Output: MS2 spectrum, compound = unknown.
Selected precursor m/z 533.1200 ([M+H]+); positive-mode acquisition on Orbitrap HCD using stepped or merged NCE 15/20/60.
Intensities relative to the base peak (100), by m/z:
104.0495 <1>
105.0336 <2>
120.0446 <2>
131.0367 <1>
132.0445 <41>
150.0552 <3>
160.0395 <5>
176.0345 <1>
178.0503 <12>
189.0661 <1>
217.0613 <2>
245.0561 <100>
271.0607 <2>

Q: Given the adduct [M+H]+, what is the neutral mass? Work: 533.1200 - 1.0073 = 532.1127 Da.
The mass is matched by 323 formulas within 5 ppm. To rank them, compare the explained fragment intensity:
C21H26Cl2N4O8 -0.1 ppm, 100%
C28H24N2O5S2 +0.1 ppm, 100%
C24H21FN2O11 -0.4 ppm, 100%
C20H20N8O8S +0.5 ppm, 100%
C27H20N2O10 +1.7 ppm, 100%
Candidate C27H20N2O10 preferred (+1.7 ppm, RDBE 19); candidates such as C21H26Cl2N4O8 achieve the same coverage only with more heteroatom kinds.
Fragment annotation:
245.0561 C12H9N2O4+, loss of C15H12O6
178.0503 C9H8NO3+, loss of C18H13NO7
160.0395 C9H6NO2+, loss of C18H15NO8
150.0552 C8H8NO2+, loss of C19H13NO8
132.0445 C8H6NO+, loss of C19H15NO9
The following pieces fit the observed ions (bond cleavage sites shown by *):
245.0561 *C1C=COC=C2C=C3C(=O)N(C)C(=O)C(=O)N3C21
Top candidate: Dethiosecoemestrin, C27H20N2O10, SMILES O(c1cc(C=O)ccc1O)c1cc(C(=O)OC2C=COC=C3C=C4C(=O)N(C)C(=O)C(=O)N4C32)ccc1OC
